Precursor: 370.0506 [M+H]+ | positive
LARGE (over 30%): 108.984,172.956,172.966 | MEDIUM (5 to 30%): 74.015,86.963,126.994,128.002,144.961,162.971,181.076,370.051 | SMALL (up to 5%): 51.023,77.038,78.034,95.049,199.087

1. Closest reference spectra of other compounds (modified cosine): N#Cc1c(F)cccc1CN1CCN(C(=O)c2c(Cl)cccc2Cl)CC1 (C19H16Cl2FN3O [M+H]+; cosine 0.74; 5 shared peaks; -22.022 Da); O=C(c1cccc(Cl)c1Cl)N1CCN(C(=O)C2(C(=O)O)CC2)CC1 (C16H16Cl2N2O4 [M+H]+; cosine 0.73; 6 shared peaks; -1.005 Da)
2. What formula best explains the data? C19H13Cl2N3O
3. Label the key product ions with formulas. 181.076 C12H9N2+; 172.956 C7H3Cl2O+; 144.961 C6H3Cl2+; 108.984 C6H2Cl+; 74.015 C6H2+
4. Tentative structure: O=C(NN=C(c1ccccc1)c1cccnc1)c1ccc(Cl)cc1Cl
5. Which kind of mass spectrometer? Orbitrap ID-X, MSn scans merged into one pseudo-MS2
6. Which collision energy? stepped or merged NCE 20/30/40/60
